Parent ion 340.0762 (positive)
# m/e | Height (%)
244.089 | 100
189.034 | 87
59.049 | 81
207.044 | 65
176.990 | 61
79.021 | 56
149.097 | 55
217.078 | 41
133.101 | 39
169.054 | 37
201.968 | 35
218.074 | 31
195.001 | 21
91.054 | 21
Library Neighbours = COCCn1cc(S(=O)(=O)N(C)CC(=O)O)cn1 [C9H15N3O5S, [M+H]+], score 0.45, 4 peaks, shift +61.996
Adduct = [M+H-H2O]+
Candidate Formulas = C14H16FN3O5S (+0.1 ppm), C20H12ClN5 (+3.8 ppm), C12H21FNO6PS (-4.6 ppm); 56 CHNOPSFCl formulas within 5 ppm
Formula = C14H16FN3O5S
Fragments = 91.054 C7H7+; 59.049 C3H7O+
Groups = carboxylic acid, methoxy, aniline nitrogen, sulfonamide, benzene ring, pyrazole, aryl fluoride
Smiles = n1cc(S(=O)(=O)Nc2c(F)ccc(C)c2C(=O)O)cn1CCOC
Instrument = Orbitrap ID-X
Collision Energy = NCE 30%
